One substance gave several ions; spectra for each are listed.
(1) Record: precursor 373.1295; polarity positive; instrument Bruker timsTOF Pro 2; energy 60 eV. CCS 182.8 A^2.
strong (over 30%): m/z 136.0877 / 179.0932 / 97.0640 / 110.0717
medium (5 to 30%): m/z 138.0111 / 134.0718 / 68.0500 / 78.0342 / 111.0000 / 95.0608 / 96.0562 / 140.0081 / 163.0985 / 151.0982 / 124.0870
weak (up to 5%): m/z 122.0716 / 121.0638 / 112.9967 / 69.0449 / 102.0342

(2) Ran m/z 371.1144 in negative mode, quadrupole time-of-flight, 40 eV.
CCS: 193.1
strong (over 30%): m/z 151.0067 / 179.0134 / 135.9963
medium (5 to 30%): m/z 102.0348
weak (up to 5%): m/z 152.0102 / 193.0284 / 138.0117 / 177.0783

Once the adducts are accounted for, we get 372.1222 from 373.1295 as [M+H]+; 372.1217 from 371.1144 as [M-H]-.
Formula: C16H17ClN8O
Fragments: from the [M-H]- precursor, 179.0134 C7H4ClN4-
Smiles: Cc1nc2n(n1)CC(NC(=O)Cn1nnc(-c3ccc(Cl)cc3)n1)CC2
